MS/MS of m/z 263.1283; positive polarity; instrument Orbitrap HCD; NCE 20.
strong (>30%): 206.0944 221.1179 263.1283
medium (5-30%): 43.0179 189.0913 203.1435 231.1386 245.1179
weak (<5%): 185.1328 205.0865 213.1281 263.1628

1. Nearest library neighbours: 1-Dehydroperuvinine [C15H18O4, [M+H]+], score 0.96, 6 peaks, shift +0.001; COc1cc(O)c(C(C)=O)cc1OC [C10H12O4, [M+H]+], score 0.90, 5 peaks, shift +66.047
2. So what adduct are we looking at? [M+H]+
3. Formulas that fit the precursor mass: C15H18O4 (+2.0 ppm), C8H15F5N4 (-2.5 ppm), C13H20F2OS (+2.8 ppm); 6 CHNOPSFCl formulas within 5 ppm
4. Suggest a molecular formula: C15H18O4
5. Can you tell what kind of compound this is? 1-benzopyrans
6. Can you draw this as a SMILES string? O(C)c1c(C(C)=O)cc(OC)c2c1C=CC(C)(C)O2
